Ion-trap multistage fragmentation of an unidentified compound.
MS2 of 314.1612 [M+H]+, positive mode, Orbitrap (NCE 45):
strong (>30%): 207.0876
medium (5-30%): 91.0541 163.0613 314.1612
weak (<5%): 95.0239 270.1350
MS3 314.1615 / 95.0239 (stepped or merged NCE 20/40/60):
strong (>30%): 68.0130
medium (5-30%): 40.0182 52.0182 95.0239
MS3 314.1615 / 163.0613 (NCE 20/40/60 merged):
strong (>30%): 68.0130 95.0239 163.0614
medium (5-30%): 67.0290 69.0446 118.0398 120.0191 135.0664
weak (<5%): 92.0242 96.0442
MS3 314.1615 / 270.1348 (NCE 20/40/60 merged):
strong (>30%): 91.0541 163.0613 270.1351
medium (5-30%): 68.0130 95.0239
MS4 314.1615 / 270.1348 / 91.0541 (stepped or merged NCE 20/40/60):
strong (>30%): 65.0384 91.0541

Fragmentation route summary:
C16H20N5O2+, minus C9H13NO gives C7H7N4O+
C16H20N5O2+, minus C2H4O gives C14H16N5O+, minus C7H9N5O gives C7H7+
Question: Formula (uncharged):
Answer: C16H19N5O2
Question: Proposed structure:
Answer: Nc1nc(N2CCOCC2)ncc1C(=O)NCc1ccccc1
Question: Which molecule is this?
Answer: 4-AMINO-N-BENZYL-2-(MORPHOLIN-4-YL)PYRIMIDINE-5-CARBOXAMIDE
